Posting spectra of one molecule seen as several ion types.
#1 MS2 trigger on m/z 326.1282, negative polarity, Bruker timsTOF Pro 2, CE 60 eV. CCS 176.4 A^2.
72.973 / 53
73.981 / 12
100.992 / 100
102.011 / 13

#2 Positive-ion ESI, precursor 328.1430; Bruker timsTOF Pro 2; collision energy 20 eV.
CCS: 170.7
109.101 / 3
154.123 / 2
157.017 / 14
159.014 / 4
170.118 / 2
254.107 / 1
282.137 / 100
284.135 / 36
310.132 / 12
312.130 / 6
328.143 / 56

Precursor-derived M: 327.1355 from 326.1282 as [M-H]-, 327.1357 from 328.1430 as [M+H]+.
1. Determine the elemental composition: C15H22ClN3O3
2. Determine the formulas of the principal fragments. from the [M+H]+ precursor, 310.132 C15H21ClN3O2+; 282.137 C14H21ClN3O+; 157.017 C6H6ClN2O+; 109.101 C8H13+
3. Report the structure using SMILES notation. CCn1ncc(Cl)c1C(=O)N1CCCC(C(C)(C)C(=O)O)C1
